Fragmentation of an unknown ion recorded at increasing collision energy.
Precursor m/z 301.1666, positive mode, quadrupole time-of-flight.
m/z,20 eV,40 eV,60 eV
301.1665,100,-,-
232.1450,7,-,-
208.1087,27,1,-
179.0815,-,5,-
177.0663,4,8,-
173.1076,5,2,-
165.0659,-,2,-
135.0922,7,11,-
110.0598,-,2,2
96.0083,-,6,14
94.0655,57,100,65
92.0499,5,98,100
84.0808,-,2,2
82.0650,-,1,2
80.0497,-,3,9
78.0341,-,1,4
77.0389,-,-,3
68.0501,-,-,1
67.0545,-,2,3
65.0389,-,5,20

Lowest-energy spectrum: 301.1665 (C16H21N4O2+) on top. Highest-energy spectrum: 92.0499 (C6H6N+) on top.
1. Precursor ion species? [M+H]+
2. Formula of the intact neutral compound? C16H20N4O2
3. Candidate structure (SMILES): CN(Cc1cccnc1)CC1CCN(C(=O)c2ccon2)C1
